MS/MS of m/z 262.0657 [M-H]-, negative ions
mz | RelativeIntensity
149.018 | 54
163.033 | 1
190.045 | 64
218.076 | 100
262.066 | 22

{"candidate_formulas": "C12H13N3O2S (+0.5 ppm), C9H17ClF3NS (+2.8 ppm), C12H10FN3O3 (+9.0 ppm); 30 CHNOPSFCl formulas within 10 ppm", "formula": "C12H13N3O2S", "fragments": "218.076 C11H12N3S-, 190.045 C9H8N3S-, 149.018 C7H5N2S-", "smiles": "Cc1cc2c(N3CCCC3C(=O)O)ncnc2s1", "name": "1-{6-methylthieno[2,3-d]pyrimidin-4-yl}pyrrolidine-2-carboxylic acid", "instrument": "Bruker timsTOF Pro 2", "collision_energy": "20 eV", "ccs": "161.1"}
